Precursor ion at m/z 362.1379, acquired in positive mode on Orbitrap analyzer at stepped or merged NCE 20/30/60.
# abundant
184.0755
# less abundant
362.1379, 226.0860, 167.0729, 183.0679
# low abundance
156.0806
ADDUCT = [M+H]+
NEUTRAL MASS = 361.1314
CANDIDATE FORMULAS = C14H23N3O6S (-0.4 ppm), C22H19NO4 (-2.2 ppm), C12H28NO7PS (-4.9 ppm); 43 CHNOPSFCl formulas within 5 ppm
FORMULA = C22H19NO4
FRAGMENTS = 226.0860 C14H12NO2+; 184.0755 C12H10NO+; 167.0729 C12H9N+
CLASS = Benzenoids > Benzene and substituted derivatives > Diphenylmethanes
GROUPS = ester; benzene ring; pyridine
SMILES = CC(=O)Oc1ccc(C(c2ccc(OC(C)=O)cc2)c2ccccn2)cc1
NAME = bisacodyl
